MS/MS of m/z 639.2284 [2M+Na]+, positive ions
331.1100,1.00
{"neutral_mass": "308.1195", "formula": "C15H20N2O3S", "instrument": "Bruker timsTOF Pro 2", "collision_energy": "40 eV", "ccs": "243.9"}
